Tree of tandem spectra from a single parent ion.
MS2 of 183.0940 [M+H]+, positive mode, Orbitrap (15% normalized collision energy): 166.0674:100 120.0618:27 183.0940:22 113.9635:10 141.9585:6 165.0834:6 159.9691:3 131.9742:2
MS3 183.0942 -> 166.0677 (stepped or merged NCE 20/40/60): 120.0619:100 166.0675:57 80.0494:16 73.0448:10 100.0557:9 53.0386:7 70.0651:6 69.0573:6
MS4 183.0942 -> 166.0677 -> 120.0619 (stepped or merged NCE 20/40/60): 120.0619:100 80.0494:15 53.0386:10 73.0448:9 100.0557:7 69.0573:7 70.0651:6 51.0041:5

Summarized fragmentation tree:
C6H13F2N2O2+ -(H3N)-> C6H10F2NO2+ -(CH2O2)-> C5H8F2N+
FORMULA: C6H12F2N2O2
SMILES: C(N)(CCCN)(C(=O)O)C(F)F
NAME: Eflornithine
